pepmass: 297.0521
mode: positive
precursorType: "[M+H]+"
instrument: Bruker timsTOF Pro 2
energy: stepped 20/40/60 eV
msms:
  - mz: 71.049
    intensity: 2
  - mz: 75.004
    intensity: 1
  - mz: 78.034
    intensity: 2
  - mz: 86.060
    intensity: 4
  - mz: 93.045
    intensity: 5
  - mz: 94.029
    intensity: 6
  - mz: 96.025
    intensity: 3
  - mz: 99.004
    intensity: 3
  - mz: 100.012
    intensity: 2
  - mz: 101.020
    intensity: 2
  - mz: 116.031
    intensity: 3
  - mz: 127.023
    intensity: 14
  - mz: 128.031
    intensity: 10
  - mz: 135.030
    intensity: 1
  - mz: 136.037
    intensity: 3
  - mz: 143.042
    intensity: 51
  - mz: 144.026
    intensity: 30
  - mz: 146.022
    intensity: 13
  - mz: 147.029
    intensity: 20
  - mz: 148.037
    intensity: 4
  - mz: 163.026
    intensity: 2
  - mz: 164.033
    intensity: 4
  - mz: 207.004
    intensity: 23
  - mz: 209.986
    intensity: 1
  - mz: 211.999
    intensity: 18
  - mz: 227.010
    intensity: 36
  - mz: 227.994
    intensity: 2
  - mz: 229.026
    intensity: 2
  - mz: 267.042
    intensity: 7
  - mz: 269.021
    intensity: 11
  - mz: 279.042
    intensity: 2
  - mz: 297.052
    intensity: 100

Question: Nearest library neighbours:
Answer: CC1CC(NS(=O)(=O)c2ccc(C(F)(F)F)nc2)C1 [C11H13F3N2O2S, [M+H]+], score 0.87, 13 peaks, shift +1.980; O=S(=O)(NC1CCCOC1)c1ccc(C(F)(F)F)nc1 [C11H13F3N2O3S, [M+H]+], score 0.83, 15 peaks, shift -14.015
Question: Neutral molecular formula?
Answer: C10H11F3N2O3S
Question: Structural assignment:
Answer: O=S(=O)(NC1CCOC1)c1ccc(C(F)(F)F)nc1
